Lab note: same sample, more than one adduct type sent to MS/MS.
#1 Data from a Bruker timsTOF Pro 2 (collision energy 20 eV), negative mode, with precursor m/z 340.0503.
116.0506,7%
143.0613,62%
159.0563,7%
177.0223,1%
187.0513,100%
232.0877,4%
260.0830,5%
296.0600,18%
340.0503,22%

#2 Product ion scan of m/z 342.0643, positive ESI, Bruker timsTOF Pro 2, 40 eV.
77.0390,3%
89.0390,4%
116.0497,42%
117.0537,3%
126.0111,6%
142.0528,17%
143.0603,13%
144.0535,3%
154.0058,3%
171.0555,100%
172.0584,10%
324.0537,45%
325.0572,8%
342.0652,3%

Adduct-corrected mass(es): 341.0576 from 340.0503 as [M-H]-; 341.0570 from 342.0643 as [M+H]+.
{"formula": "C17H12ClN3O3", "fragments": "from the [M-H]- precursor, 296.0600 C16H11ClN3O-; 260.0830 C16H10N3O-; 187.0513 C10H7N2O2-; 159.0563 C9H7N2O-; 143.0613 C9H7N2-", "smiles": "c1c(C(=O)O)nn(-c2ccccc2)c1C(=O)Nc1ccccc1Cl"}
